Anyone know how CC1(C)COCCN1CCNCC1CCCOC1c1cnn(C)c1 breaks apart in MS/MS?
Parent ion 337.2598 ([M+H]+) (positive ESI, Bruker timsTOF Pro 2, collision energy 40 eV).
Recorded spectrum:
70.0651	4	C4H8N+
83.0603	5	C4H7N2+
93.0446	10	C5H5N2+
95.0606	10	C5H7N2+
96.0811	3	C6H10N+
106.0651	3	C7H8N+
108.0814	8	C7H10N+
121.0401	54	C6H5N2O+
126.1280	4	C8H16N+
128.1080	3	C7H14NO+
135.0919	51	C8H11N2+
142.1222	7	C8H16NO+
161.1069	7	C10H13N2+
163.0868	100	C9H11N2O+
169.1339	2	C9H17N2O+
179.1184	12	C10H15N2O+
Collision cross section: 185.8
